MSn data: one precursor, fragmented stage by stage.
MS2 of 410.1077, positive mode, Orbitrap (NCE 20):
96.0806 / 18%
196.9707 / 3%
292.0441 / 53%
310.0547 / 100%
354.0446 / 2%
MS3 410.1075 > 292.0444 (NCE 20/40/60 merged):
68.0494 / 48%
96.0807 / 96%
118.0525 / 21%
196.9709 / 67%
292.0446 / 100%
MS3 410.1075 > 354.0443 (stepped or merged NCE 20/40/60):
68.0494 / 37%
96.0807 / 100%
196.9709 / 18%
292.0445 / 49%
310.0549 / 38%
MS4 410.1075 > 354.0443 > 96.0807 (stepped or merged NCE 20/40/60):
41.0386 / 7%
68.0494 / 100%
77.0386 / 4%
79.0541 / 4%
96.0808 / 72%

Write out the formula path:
C18H25BrN3O3+ -(C5H10O3)-> C13H15BrN3+
C18H25BrN3O3+ -(C4H8)-> C14H17BrN3O3+ -(C8H7BrN2O3)-> C6H10N+
{"adduct": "[M+H]+", "formula": "C18H24BrN3O3", "smiles": "CC(C)(C)OC(=O)N1C2CCC(C2)C1C(=O)Nc1ccc(Br)cc1N"}
